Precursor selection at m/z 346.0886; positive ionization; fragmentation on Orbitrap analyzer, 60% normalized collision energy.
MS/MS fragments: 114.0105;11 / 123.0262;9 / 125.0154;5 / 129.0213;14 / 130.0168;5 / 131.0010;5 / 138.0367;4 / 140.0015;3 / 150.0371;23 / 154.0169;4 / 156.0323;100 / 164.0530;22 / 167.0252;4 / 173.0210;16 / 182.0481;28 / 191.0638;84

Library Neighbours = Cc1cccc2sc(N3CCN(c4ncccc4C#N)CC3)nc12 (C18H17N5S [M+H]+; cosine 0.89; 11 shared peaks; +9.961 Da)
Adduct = [M+H]+
Formula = C16H16ClN5S
Smiles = Cc1cccc2sc(N3CCN(c4ncc(Cl)cn4)CC3)nc12
